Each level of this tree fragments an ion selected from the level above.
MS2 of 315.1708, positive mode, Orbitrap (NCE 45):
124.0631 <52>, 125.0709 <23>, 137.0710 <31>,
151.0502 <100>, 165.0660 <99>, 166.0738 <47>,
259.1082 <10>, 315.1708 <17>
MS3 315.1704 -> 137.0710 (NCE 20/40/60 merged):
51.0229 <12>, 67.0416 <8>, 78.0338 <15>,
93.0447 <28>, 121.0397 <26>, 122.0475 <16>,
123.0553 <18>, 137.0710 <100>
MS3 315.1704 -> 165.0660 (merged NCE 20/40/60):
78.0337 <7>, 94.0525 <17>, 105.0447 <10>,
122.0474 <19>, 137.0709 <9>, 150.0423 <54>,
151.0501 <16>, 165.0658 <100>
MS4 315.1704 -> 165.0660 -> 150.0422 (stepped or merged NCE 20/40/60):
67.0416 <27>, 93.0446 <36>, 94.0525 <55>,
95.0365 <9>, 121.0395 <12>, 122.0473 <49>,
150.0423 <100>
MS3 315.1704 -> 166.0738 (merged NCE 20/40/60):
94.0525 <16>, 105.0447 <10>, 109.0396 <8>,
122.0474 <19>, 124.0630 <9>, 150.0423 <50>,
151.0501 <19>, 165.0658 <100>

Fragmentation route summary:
C18H23N2O3+ -(C11H14O2)-> C7H9N2O+
C18H23N2O3+ -(C10H14O)-> C8H9N2O2+ -(CH3)-> C7H6N2O2+
C18H23N2O3+ -(C10H13O)-> C8H10N2O2+
1. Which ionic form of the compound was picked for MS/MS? [M+H]+
2. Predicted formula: C18H22N2O3
3. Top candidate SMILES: c1(NC(=O)COc2ccc(C(C)(C)C)cc2)ccc(OC)nc1
